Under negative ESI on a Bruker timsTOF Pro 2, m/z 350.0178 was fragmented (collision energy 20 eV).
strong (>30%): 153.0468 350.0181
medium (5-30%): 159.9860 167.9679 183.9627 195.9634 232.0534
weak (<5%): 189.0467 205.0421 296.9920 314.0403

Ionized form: [M-H]-. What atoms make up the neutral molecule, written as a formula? C15H11ClFN3O2S. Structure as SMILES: NC(=O)c1cc(NCc2cnoc2-c2ccc(Cl)s2)ccc1F.
